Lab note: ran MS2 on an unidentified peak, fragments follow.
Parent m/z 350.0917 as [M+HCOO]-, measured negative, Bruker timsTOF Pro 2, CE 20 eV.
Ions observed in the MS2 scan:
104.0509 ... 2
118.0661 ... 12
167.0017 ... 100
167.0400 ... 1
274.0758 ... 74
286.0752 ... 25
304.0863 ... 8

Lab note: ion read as [M+HCOO]-, so M = 350.0917 - 44.9982 = 305.0935 Da.
Taking C15H16ClN3O2 from the 50 candidates at 10 ppm (+1.3 ppm error, RDBE 9).
Top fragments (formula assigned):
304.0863 C15H15ClN3O2-, loss of formic acid from the adduct (CH2O2)
286.0752 C15H13ClN3O-, loss of CH4O3
274.0758 C14H13ClN3O-, loss of C2H4O3
167.0017 C7H4ClN2O-, loss of C9H13NO3
118.0661 C8H8N-, loss of C8H9ClN2O4
In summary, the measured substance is O=C(NCc1ccc(Cl)cn1)NC(CO)c1ccccc1, of composition C15H16ClN3O2.
